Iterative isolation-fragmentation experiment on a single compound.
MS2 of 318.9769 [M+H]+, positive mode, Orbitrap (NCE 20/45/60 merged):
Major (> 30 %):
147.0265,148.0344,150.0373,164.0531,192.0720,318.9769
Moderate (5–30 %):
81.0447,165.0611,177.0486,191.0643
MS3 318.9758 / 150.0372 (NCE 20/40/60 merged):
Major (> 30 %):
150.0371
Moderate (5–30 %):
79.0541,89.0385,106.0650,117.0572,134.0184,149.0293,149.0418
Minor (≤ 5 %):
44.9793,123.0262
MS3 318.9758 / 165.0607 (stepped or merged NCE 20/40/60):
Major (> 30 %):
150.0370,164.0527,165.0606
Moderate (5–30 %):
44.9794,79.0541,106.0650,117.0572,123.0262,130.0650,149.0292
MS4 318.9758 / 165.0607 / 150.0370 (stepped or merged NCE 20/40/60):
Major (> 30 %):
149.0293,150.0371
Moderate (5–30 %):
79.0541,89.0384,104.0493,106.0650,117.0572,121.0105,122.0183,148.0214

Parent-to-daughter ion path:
C10H12IN2S+, minus C2H4IN gives C8H8NS+
C10H12IN2S+, minus CHIN gives C9H11NS+, minus CH3 gives C8H8NS+
Elemental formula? C10H11IN2S. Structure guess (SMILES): Cc1sc(C)c(C2C=CNC=N2)c1I.
